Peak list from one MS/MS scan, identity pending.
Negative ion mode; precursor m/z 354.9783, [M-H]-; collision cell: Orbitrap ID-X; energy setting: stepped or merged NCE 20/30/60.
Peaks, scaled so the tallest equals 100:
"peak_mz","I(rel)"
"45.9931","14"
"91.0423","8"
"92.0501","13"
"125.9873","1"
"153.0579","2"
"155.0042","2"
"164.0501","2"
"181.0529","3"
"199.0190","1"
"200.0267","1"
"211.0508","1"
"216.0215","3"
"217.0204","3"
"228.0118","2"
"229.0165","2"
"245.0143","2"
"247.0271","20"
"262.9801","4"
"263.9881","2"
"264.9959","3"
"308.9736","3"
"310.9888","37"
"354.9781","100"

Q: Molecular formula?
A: C13H9ClN2O6S
Q: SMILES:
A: O=C(O)c1ccccc1NS(=O)(=O)c1ccc(Cl)c([N+](=O)[O-])c1
